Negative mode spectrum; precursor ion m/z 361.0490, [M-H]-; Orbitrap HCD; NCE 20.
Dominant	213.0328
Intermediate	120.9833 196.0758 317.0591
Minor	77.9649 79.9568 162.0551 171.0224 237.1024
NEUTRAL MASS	362.0573
CANDIDATE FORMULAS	C13H12F2N2O8 (+0.3 ppm), C10H16ClF5O6 (+2.0 ppm), C16H14N2O6S (-2.7 ppm), C20H14N2OS2 (+4.2 ppm); 78 CHNOPSFCl formulas within 5 ppm
FORMULA	C16H14N2O6S
FRAGMENTS	317.0591 C15H13N2O4S-; 213.0328 C8H9N2O3S-; 196.0758 C13H10NO-; 120.9833 C2H3NO3S-
CLASS	Benzene and substituted derivatives / Anilides
NAME	Phthalylsulfacetamide
SMILES	CC(=O)NS(=O)(=O)c1ccc(NC(=O)c2ccccc2C(=O)O)cc1
